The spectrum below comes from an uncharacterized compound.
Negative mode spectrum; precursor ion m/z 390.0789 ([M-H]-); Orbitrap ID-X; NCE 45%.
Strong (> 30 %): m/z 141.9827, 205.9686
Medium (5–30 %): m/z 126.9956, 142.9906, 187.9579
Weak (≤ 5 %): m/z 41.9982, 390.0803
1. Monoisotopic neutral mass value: 391.0856
2. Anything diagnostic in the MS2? 41.9982 = cyanate
3. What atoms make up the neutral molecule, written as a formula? C16H22ClNO6S
4. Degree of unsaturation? 6
5. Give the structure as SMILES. COCC(C)Oc1ccc(Cl)cc1S(=O)(=O)NC(=O)C1CCCOC1
